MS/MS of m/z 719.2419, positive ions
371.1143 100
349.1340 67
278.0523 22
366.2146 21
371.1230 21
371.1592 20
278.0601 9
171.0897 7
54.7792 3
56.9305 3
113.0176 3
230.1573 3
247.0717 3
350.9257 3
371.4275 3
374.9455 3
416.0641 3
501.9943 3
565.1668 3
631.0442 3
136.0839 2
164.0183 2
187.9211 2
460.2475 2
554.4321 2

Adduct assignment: [2M+Na]+
Monoisotopic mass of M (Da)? 348.1256
So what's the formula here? C16H20N4O3S
Formula, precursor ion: C32H40N8NaO6S2+
Substance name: N-cyclopropyl-N-methyl-2-{[4-methyl-5-(2-methylphenyl)-4H-1,2,4-triazol-3-yl]sulfonyl}acetamide
Elucidated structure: Cc1ccccc1-c1nnc(S(=O)(=O)CC(=O)N(C)C2CC2)n1C
Instrument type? Bruker timsTOF Pro 2
Energy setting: 40 eV
CCS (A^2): 253.9
